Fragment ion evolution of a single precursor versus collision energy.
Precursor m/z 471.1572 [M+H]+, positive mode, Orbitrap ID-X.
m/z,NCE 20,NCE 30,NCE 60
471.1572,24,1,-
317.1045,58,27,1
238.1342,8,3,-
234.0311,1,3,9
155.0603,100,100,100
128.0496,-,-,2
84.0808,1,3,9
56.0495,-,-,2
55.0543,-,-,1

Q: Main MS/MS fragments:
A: 317.1045 C13H16F3N4S+; 155.0603 C10H7N2+
Q: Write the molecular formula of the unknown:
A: C23H21F3N6S
Q: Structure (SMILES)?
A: N#Cc1cc2cc(CN3CCC(Nc4ncnc5sc(CC(F)(F)F)cc45)CC3)ccc2[nH]1
